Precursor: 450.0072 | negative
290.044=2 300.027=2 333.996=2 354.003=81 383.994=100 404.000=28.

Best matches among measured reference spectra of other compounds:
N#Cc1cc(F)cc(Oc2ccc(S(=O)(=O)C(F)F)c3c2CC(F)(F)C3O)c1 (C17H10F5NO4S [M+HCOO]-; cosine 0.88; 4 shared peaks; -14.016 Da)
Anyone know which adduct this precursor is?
[M+HCOO]-
Possible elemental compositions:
C16H8F5NO4S (-1.0 ppm), C19H7F4NO3S (+1.8 ppm), C12H11ClF3NO9 (+3.8 ppm); 114 CHNOPSFCl formulas within 5 ppm
Neutral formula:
C16H8F5NO4S
Compound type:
Organooxygen compounds / Ethers
What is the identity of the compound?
HIF-2alpha-IN-1
Can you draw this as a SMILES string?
N#Cc1cc(F)cc(Oc2ccc3c(c2C(F)F)C(O)C(F)(F)S3(=O)=O)c1
Which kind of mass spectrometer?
Orbitrap ID-X
Which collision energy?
NCE 15%
